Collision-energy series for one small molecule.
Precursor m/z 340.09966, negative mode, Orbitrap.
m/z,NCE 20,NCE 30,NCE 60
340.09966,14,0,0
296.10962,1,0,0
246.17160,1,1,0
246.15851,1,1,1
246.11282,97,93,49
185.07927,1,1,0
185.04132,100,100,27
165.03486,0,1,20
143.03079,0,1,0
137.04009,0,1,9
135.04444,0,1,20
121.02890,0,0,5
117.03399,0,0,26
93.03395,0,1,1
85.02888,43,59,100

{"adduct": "[M-H]-", "formula": "C16H17F2NO5", "smiles": "O=C(O)C1(C(=O)N2CCOC(c3cccc(OC(F)F)c3)C2)CC1"}
